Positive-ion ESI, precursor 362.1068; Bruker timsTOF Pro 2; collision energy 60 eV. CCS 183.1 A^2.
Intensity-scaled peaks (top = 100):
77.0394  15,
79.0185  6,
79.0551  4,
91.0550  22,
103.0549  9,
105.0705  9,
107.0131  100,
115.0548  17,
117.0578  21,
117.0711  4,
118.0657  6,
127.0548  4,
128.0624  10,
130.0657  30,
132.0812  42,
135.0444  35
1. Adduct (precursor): [M+H]+
2. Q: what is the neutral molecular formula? C18H19NO5S
3. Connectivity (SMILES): O=S(=O)(c1ccc2c(c1)OCCO2)N1CCOC(c2ccccc2)C1
